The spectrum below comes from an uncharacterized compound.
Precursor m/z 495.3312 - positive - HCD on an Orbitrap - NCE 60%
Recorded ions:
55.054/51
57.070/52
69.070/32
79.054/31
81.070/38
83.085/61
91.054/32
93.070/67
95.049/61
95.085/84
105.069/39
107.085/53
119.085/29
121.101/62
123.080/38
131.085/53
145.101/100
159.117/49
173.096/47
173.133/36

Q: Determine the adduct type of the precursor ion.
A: [M+H]+
Q: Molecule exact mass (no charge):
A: 494.3244
Q: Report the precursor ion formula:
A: C28H47O7+
Q: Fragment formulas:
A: 145.101 C11H13+, 95.085 C7H11+, 93.070 C7H9+
Q: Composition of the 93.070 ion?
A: C7H9+
Q: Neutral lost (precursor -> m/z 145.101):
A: C17H34O7
Q: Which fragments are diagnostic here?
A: 57.070 = butyl cation
Q: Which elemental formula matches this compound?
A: C28H46O7
Q: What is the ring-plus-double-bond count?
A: 6
Q: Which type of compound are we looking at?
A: Steroids and steroid derivatives / Bile acids, alcohols and derivatives
Q: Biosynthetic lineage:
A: Terpenoids; Steroids; Ecdysteroids
Q: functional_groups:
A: ketone, alcohol, steroid-type tetracycle
Q: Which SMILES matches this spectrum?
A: CC(C)C(C)(O)CC(O)C(C)(O)C1CCC2(O)C3=CC(=O)C4CC(O)C(O)CC4(C)C3CCC12C
Q: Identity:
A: Panuosterone
